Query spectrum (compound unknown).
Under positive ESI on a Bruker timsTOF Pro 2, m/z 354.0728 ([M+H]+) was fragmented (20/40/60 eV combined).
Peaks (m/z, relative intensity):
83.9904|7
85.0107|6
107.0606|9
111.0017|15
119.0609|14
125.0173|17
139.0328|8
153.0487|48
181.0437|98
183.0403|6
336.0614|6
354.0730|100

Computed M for [M+H]+: 354.0728 - 1.0073 = 353.0655
Of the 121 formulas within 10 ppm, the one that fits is C15H13F2N3O3S (+2.7 ppm, RDBE 10).
The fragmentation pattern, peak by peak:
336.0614 C15H12F2N3O2S+, loss of water (H2O)
139.0328 C6H7N2S+, loss of C9H7F2NO3
125.0173 C5H5N2S+, loss of C10H9F2NO3
111.0017 C4H3N2S+, loss of C11H11F2NO3
107.0606 C6H7N2+, loss of C9H7F2NO3S
83.9904 C3H2NS+, loss of C12H12F2N2O3
Interpreted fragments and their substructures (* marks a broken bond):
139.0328 *Sc1nccn1C1CC1
111.0017 *CSc1nccn1*
107.0606 *c1nccn1C1CC1
Structure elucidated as O=C(CSc1nccn1C1CC1)Nc1ccc2c(c1)OC(F)(F)O2; its formula is C15H13F2N3O3S.
